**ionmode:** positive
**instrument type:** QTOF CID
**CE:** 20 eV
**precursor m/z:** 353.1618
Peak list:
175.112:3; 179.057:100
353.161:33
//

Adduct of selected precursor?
[M+H]+
Assigned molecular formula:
C19H20N4O3
Annotate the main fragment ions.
179.057 C7H7N4O2+, 175.112 C12H15O+
Anyone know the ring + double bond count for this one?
12
Functional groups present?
amide, methoxy, benzene ring, pyridine, imidazole
Structure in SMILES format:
COc1ccc(C2(NC(=O)c3cnc4[nH]c(=O)[nH]c4c3)CCCC2)cc1
